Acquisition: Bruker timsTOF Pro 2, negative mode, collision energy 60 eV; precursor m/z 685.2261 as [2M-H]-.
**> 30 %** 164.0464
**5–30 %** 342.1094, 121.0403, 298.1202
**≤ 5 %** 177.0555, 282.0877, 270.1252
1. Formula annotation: C17H17N3O5
2. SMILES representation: COc1ccc(C(CC(=O)O)NC(=O)c2ccc(C(N)=O)cn2)cc1
